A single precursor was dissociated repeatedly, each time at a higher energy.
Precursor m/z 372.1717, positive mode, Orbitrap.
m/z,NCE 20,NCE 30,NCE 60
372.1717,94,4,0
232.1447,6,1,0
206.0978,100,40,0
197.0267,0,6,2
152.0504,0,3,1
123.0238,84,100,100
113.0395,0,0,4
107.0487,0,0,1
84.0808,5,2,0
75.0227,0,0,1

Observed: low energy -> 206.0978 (C12H13FNO+) base peak; high energy -> 123.0238 (C7H4FO+) base peak.
Adduct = [M+H]+
Fragments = 206.0978 C12H13FNO+; 123.0238 C7H4FO+
Formula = C20H22FN3O3
Smiles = c1ccc(F)c(C(=O)N2CCC(NC(=O)c3onc4c3CCCC4)CC2)c1
